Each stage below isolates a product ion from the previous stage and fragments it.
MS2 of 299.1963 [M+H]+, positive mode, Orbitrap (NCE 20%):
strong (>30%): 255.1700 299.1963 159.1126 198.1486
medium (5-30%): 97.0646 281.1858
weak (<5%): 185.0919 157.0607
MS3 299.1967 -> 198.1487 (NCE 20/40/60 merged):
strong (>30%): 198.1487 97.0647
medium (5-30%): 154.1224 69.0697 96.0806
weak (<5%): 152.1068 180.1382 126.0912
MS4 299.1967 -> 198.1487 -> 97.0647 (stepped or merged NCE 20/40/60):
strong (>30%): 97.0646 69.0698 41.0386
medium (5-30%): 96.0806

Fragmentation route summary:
C15H27N2O4+ -(C4H7NO2)-> C11H20NO2+ -(C5H11NO)-> C6H9O+
Elemental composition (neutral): C15H26N2O4. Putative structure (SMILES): CC1OC(C)C(C(=O)N2CCCN(CC(=O)O)CC2)C1C.
